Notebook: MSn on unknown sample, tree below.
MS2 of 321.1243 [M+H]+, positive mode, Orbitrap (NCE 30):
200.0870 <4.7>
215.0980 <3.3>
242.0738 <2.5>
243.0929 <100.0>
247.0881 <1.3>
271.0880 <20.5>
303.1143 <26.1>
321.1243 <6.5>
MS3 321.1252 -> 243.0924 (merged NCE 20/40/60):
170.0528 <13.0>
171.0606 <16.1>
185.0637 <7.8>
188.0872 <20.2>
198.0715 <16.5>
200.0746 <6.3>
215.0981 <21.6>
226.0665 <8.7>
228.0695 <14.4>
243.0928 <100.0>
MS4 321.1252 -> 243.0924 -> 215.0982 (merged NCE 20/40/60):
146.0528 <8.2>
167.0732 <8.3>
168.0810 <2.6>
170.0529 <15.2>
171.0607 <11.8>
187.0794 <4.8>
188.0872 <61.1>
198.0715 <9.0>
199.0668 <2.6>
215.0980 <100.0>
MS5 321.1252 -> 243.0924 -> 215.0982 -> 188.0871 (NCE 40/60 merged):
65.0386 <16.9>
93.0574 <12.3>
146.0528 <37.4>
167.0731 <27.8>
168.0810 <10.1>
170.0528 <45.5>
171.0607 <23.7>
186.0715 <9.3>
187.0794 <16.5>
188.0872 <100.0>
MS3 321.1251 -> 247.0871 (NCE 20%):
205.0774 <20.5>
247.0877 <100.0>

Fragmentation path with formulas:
C16H18FN2O4+ -(C2H6O3)-> C14H12FN2O+ -(CO)-> C13H12FN2+ -(CHN)-> C12H11FN+
C16H18FN2O4+ -(FH7O3)-> C16H11N2O+
- Formula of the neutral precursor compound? C16H17FN2O4
- Into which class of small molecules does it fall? Benzene and substituted derivatives / Halobenzenes
- Give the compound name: methyl 4-(3-fluorophenyl)-3,6-dihydroxy-6-methyl-4,5,6,7-tetrahydro-1H-indazole-5-carboxylate
- Proposed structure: COC(=O)C1C(c2cccc(F)c2)c2c([nH][nH]c2=O)CC1(C)O
